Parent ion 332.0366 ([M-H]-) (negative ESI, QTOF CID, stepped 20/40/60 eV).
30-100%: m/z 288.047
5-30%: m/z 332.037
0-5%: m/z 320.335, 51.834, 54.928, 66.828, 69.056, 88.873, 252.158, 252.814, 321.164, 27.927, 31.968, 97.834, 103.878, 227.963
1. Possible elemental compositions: C13H16ClNO5S (+0.3 ppm), C12H8FN7O2S (-1.6 ppm), C11H13ClFN5O2S (-7.1 ppm), C9H7ClF3N9 (-7.9 ppm); 93 CHNOPSFCl formulas within 10 ppm
2. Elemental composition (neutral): C13H16ClNO5S
3. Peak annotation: 288.047 C12H15ClNO3S-
4. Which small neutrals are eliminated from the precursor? CO2 (carbon dioxide) to 288.047
5. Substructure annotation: carboxylic acid; sulfonamide; benzene ring; morpholine; aryl chloride
6. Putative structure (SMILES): Cc1ccc(Cl)c(S(=O)(=O)N2CCOCC2CC(=O)O)c1
